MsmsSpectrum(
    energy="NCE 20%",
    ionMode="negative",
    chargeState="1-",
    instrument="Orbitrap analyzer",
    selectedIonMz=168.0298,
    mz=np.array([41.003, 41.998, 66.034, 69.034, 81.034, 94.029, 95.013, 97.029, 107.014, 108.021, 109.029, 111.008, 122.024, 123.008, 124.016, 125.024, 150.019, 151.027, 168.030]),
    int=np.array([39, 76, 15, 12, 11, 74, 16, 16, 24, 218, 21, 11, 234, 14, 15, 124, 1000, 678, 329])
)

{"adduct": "[M-H]-", "formula": "C7H7NO4", "name": "Didox", "smiles": "O=C(NO)c1ccc(O)c(O)c1"}
